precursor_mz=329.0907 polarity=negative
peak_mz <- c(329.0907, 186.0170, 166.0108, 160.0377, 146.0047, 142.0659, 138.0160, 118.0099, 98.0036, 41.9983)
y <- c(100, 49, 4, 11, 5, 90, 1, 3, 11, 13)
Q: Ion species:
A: [M-H]-
Q: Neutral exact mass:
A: 330.0980
Q: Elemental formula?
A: C18H13F3N2O
Q: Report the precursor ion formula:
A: C18H12F3N2O-
Q: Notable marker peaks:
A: 41.9983 = cyanate
Q: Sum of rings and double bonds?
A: 12
Q: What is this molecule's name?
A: 2-methyl-N-[4-(trifluoromethyl)phenyl]-3-quinolinecarboxamide
Q: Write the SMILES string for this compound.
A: c1cc(C(F)(F)F)ccc1NC(=O)c1cc2ccccc2nc1C
Q: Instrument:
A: Orbitrap ID-X, MSn scans merged into one pseudo-MS2
Q: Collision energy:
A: NCE 20/40/45/60 merged
